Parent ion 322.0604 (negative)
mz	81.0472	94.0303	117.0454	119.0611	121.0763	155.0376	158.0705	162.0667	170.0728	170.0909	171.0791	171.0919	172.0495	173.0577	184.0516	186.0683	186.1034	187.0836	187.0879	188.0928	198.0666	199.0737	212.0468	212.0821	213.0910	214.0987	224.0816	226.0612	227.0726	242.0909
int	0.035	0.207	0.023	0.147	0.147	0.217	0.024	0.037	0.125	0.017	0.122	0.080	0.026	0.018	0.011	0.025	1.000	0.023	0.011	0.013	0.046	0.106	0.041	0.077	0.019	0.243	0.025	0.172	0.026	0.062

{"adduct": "[M-H]-", "neutral_mass": "323.0673", "formula": "C14H14ClN3O4", "groups": "carboxylic acid; amide; furan; pyrimidine; aryl chloride", "name": "5-({[5-chloro-2-(propan-2-yl)pyrimidin-4-yl]formamido}methyl)furan-2-carboxylic acid", "smiles": "CC(C)c1ncc(Cl)c(C(=O)NCc2ccc(C(=O)O)o2)n1", "instrument": "Bruker timsTOF Pro 2", "collision_energy": "40 eV", "ccs": "179.3"}
